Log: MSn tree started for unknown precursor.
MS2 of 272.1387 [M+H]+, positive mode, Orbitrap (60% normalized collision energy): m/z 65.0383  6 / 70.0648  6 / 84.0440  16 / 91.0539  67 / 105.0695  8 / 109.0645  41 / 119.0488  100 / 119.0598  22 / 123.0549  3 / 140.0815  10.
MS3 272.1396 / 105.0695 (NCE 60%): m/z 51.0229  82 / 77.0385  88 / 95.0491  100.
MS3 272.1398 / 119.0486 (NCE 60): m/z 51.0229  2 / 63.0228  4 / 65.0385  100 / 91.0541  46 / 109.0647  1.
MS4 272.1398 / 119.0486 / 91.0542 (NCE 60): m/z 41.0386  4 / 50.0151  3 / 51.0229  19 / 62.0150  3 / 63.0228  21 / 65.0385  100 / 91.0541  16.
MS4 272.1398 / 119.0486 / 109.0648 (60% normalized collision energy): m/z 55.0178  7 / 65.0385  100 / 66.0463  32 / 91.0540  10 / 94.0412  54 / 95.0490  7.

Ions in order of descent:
C15H18N3O2+, minus C7H11N3O gives C8H7O+, minus CO gives C7H7+
Write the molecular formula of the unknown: C15H17N3O2. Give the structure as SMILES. C(=O)(c1ccc(C)cc1)N1CCC(c2cc(O)[nH]n2)C1.
